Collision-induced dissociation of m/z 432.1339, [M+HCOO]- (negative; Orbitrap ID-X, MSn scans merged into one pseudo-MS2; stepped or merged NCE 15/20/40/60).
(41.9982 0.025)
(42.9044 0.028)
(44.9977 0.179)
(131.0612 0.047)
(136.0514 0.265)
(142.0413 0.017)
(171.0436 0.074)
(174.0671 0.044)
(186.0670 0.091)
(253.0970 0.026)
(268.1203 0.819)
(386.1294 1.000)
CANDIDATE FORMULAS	C18H21N5O3S (-2.1 ppm), C19H27Cl2NO3 (-2.8 ppm), C16H26ClF3NO2P (+3.9 ppm), C18H19ClFN7 (-4.5 ppm); 54 CHNOPSFCl formulas within 5 ppm
FORMULA	C18H21N5O3S
GROUPS	amide; sulfone; benzene ring; imidazole; pyrazole
SMILES	Cc1nn(C2CCS(=O)(=O)C2)c(C)c1NC(=O)c1ccc2c(c1)ncn2C
